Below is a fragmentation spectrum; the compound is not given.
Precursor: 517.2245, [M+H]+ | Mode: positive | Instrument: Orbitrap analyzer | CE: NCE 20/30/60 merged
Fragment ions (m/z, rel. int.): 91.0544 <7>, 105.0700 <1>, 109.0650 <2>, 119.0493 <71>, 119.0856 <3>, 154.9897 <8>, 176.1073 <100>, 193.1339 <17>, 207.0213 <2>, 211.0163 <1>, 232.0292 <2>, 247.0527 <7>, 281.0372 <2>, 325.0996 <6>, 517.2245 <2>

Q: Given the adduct [M+H]+, what is the neutral mass? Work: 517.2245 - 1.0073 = 516.2172 Da.
Mass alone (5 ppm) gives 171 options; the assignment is C31H33ClN2O3, error -1.4 ppm, RDBE 16.
How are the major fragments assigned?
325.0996 C20H18ClO2+, loss of C11H16N2O
247.0527 C14H12ClO2+, loss of C17H22N2O
193.1339 C11H17N2O+, loss of C20H17ClO2
176.1073 C11H14NO+, loss of C20H20ClNO2
119.0493 C8H7O+, loss of C23H27ClN2O2
91.0544 C7H7+, loss of C24H27ClN2O3; benzyl/tropylium
Substructures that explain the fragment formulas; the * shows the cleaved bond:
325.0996 *C(c1oc2cc(Cl)ccc2c(=O)c1Cc1ccccc1)C(C)C
247.0527 *Cc1c(C(*)C(C)C)oc2cc(Cl)ccc2c1=O
193.1339 *N(CCCN)C(=O)c1ccc(C)cc1
176.1073 *CCCN(*)C(=O)c1ccc(C)cc1
Molecule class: Homoisoflavonoids / Homoisoflavones
The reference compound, CC(C)C(c1oc2cc(Cl)ccc2c(=O)c1Cc1ccccc1)N(CCCN)C(=O)c1ccc(C)cc1, has the formula C31H33ClN2O3.
